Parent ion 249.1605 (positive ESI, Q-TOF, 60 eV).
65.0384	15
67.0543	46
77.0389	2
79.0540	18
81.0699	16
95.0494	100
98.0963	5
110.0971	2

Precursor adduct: [M+H]+
What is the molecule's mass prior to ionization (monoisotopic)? 248.1525
Chemical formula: C14H20N2O2
Report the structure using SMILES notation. O=C1CN(C(=O)C2=CCCC2)C2CCCCC2N1
